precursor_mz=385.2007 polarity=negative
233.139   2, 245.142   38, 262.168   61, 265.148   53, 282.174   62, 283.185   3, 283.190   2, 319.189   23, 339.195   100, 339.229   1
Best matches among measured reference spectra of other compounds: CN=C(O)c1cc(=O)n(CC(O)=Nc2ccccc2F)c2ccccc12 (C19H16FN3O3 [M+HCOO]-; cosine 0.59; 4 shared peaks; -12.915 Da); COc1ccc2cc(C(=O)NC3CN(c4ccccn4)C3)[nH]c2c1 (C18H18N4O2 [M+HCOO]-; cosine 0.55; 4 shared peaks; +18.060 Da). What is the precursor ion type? [M+HCOO]-. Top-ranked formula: C15H25FN6O2. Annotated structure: CNC(=O)NCCC(=O)NCC1CC(F)CN1Cc1ccnn1C. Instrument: Bruker timsTOF Pro 2. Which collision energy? 20 eV. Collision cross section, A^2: 187.4.
